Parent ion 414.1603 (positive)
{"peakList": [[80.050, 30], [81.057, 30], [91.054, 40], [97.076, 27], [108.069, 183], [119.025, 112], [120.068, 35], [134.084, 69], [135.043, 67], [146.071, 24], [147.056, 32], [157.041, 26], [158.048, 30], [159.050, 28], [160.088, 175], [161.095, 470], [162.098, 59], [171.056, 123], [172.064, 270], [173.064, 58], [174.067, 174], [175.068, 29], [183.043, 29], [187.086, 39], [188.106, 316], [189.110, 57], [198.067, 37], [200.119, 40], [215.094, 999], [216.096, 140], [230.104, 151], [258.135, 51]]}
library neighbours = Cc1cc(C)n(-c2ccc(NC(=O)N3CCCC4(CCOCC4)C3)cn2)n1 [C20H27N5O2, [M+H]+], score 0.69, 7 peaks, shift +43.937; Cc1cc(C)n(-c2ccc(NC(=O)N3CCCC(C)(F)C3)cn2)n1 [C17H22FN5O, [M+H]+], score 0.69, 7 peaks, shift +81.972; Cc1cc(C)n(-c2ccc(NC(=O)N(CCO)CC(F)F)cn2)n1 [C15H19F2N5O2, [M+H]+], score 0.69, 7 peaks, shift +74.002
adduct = [M+H]+
candidate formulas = C20H23N5O3S (+2.1 ppm), C14H24N9O2PS (+4.6 ppm), C13H26F3NO10 (+5.2 ppm); 136 CHNOPSFCl formulas within 10 ppm
formula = C20H23N5O3S
precursor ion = C20H24N5O3S+
fragments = 230.104 C11H12N5O+, 215.094 C11H11N4O+, 160.088 C9H10N3+
diagnostic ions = 91.054 = benzyl/tropylium
rdbe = 12
smiles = c1ccccc1CS(=O)(=O)CCNC(=O)Nc1ccc(-n2nc(C)cc2C)nc1
instrument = Bruker timsTOF Pro 2
collision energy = 60 eV
ccs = 206.2
